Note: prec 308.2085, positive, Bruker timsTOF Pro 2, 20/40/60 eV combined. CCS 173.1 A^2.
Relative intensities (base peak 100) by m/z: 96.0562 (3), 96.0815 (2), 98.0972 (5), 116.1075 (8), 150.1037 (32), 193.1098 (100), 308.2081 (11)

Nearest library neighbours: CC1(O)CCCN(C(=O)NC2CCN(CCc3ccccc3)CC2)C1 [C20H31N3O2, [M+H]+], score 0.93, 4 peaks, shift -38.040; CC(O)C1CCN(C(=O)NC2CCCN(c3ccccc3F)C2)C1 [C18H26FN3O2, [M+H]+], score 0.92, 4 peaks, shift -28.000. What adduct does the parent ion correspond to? [M+H]+. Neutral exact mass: 307.2008. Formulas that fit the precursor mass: C15H25N5O2 (+1.3 ppm), C12H26FN5O3 (-2.4 ppm), C10H26ClN9 (+4.1 ppm), C13H30N3O3P (-4.1 ppm), C13H24F3N5 (+9.3 ppm); 9 CHNOPSFCl formulas within 10 ppm. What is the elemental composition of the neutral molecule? C15H25N5O2. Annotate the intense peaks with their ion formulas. 193.1098 C9H13N4O+, 150.1037 C8H12N3+, 116.1075 C6H14NO+, 98.0972 C6H12N+, 96.0562 C4H6N3+. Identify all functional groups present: alcohol; urea; piperidine. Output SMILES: CC1(O)CCCN(C(=O)NCc2nnc3n2CCCCC3)C1. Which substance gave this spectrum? 3-hydroxy-3-methyl-N-({5H,6H,7H,8H,9H-[1,2,4]triazolo[4,3-a]azepin-3-yl}methyl)piperidine-1-carboxamide.
